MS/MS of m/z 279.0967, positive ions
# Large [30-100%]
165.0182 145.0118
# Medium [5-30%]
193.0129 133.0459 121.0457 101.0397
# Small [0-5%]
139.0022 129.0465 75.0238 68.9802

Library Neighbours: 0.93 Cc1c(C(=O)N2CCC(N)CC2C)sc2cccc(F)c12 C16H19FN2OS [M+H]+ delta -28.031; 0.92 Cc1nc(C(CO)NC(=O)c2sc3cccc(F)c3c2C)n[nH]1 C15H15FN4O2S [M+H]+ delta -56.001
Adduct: [M+H]+
Candidate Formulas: C14H15FN2OS (+1.8 ppm), C9H10F4N6 (-3.2 ppm), C11H13F3N2O3 (+5.7 ppm), C16H16ClFO (+7.4 ppm), C6H14ClF3N6O (+8.8 ppm); 34 CHNOPSFCl formulas within 10 ppm
Formula: C14H15FN2OS
Rdbe: 8
Smiles: Cc1c(C(=O)N2CCC(N)C2)sc2cccc(F)c12
Instrument: Bruker timsTOF Pro 2
Collision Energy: 60 eV
Ccs: 160.2
